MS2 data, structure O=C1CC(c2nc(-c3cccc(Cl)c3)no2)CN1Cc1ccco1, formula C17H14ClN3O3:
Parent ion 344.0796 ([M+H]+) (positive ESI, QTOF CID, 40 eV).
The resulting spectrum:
- STRONG, > 30 %: 81.034 [C5H5O+]	219.033 [C11H8ClN2O+]
- MEDIUM, 5–30 %: 96.045 [C5H6NO+]	165.022 [C8H6ClN2+]	176.027	178.006 [C9H5ClNO+]	184.064	247.027 [C12H8ClN2O2+]
Ion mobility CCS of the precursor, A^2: 179.2
